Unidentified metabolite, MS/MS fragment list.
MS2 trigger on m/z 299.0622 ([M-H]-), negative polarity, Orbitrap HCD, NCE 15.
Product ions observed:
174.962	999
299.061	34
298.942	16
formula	C13H17ClN2O2S
smiles	O=S(=O)(NN=C1CCCCCC1)c1ccc(Cl)cc1
